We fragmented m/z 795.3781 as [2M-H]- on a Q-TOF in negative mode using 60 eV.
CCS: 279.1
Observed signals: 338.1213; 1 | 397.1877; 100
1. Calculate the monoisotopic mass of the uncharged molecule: 398.1930
2. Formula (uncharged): C19H25F3N4O2
